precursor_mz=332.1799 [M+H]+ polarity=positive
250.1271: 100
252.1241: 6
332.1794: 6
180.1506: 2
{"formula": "C18H25N3OS", "precursor_ion": "C18H26N3OS+", "smiles": "C(C1CCCCN1C(=O)CCCc1cccs1)n1cc(C)cn1", "instrument": "Bruker timsTOF Pro 2", "collision_energy": "20 eV", "ccs": "176.5"}
